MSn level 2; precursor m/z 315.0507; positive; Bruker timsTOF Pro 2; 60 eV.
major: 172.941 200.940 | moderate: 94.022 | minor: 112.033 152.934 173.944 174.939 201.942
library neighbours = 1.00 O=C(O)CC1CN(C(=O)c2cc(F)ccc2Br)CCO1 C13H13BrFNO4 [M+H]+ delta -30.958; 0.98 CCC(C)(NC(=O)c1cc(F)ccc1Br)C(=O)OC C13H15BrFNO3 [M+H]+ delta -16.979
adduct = [M+H]+
formula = C13H16BrFN2O
name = {[1-(2-bromo-5-fluorobenzoyl)pyrrolidin-3-yl]methyl}(methyl)amine
smiles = CNCC1CCN(C(=O)c2cc(F)ccc2Br)C1
